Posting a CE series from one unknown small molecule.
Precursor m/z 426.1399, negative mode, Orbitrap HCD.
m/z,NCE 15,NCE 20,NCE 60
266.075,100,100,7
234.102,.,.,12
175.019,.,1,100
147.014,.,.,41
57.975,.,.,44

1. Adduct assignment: [M-H]-
2. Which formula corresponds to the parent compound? C24H21N5OS
3. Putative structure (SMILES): c1(=O)[nH]c(C)c(CSc2nnc(-c3ccccc3)n2Cc2ccccc2)c(C)c1C#N
